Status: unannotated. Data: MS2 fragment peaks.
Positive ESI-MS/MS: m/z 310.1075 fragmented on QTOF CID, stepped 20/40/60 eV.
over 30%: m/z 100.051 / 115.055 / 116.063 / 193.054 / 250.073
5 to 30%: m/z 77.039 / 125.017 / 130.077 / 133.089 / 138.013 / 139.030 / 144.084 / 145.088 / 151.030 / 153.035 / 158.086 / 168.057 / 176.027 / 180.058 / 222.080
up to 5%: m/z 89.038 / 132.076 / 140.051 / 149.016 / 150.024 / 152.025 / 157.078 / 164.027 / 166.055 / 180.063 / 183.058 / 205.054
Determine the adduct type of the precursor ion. [M+H]+. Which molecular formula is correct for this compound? C13H16ClN5O2. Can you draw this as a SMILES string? COC(c1ccc(Cl)cc1)C(C)NC(=O)Cn1cnnn1. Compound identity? N-[1-(4-chlorophenyl)-1-methoxypropan-2-yl]-2-(1H-1,2,3,4-tetrazol-1-yl)acetamide.
